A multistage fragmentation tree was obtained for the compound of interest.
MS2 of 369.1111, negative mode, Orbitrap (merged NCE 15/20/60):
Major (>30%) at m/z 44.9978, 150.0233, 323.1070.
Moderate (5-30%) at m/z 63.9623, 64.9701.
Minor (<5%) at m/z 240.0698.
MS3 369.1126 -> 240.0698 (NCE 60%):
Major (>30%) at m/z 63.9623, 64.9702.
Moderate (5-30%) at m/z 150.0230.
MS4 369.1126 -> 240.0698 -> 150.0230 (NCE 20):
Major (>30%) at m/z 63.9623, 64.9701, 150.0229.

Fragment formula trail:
C16H21N2O6S- -(C5H7NO3)-> C11H14NO3S- -(C7H6)-> C4H8NO3S-
{"adduct": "[M+HCOO]-", "formula": "C15H20N2O4S", "smiles": "Cc1ccc(S(=O)(=O)N2CCOCC2)cc1C(=O)NC1CC1"}
